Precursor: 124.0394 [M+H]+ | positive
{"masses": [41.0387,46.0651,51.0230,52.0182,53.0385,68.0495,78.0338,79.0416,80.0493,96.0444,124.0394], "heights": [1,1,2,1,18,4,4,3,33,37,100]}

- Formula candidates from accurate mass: C6H5NO2 (+0.8 ppm)
- Molecular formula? C6H5NO2
- Give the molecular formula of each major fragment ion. 96.0444 C5H6NO+; 80.0493 C5H6N+; 78.0338 C5H4N+
- Rings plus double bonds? 5
- Can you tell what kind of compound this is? Organoheterocyclic compounds > Pyridines and derivatives > Pyridinecarboxylic acids and derivatives
- Inferred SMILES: O=C(O)c1cccnc1
- Name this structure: nicotinic acid
- MS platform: Orbitrap ID-X, MSn scans merged into one pseudo-MS2
- Energy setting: NCE 20/40/60 merged
